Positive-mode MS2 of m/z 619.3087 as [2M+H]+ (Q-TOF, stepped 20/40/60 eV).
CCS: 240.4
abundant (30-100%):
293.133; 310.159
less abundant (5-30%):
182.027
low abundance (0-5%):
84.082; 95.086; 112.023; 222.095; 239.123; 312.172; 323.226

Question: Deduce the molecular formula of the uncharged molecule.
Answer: C15H23N3O2S
Question: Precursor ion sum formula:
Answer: C30H47N6O4S2+
Question: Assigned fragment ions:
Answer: 310.159 C15H24N3O2S+; 182.027 C8H8NO2S+; 95.086 C7H11+
Question: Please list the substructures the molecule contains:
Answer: amide, primary amine, piperidine, thiophene
Question: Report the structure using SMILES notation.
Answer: CC(=O)NCc1ccc(C(=O)N2CCCC(C)C2CN)s1
